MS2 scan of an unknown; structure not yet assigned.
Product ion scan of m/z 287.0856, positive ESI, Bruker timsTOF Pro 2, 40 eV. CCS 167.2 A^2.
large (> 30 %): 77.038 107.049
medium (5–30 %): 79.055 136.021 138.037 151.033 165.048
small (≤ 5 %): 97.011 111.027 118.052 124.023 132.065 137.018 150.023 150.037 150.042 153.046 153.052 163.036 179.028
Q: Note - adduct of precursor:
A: [M+H]+
Q: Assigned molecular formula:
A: C15H14N2O2S
Q: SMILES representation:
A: Cc1sc(NC(=O)COc2ccccc2)c(C#N)c1C
Q: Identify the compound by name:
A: N-(3-cyano-4,5-dimethylthiophen-2-yl)-2-phenoxyacetamide
